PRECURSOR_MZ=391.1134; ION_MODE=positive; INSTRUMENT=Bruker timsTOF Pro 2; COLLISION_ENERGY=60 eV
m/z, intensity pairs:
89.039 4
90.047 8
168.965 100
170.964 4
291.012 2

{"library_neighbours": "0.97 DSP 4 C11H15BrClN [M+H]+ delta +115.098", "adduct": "[M+H]+", "formula": "C18H23BrN4O", "fragments": "168.965 C7H6Br+, 90.047 C7H6+, 89.039 C7H5+", "rdbe": "9", "smiles": "Cc1nn(Cc2cccc(Br)c2)c(C)c1C(=O)N1CCCC(N)C1"}
